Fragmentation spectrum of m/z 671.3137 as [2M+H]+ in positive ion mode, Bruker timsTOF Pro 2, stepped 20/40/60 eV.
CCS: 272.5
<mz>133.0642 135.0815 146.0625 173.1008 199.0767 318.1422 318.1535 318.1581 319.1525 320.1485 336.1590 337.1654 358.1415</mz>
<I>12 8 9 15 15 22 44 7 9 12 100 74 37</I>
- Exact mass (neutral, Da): 335.1521
- Suggest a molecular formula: C21H21NO3
- Note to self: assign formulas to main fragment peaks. 336.1590 C21H22NO3+; 318.1535 C21H20NO2+; 199.0767 C13H11O2+; 146.0625 C9H8NO+; 133.0642 C9H9O+
- Best-matching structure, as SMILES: CCc1ccc(-c2ccc(C(=O)Nc3cc(CO)ccc3C)o2)cc1
